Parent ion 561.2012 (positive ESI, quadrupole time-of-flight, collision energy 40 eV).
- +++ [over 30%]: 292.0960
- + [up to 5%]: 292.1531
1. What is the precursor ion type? [2M+Na]+
2. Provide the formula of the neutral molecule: C13H16FNO4
3. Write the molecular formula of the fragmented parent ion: C26H32F2N2NaO8+
